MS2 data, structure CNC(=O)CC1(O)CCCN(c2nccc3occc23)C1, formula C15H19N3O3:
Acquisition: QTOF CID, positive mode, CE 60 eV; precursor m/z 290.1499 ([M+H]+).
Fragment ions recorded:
+++ [30-100%]: 118.0291 [C7H4NO+] / 134.0479 [C7H6N2O+] / 147.0555 [C8H7N2O+]
++ [5-30%]: 135.0553 [C7H7N2O+] / 173.0713 [C10H9N2O+] / 185.0712 [C11H9N2O+] / 197.0712 [C12H9N2O+] / 213.1025 [C13H13N2O+]
Collision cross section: 161.4
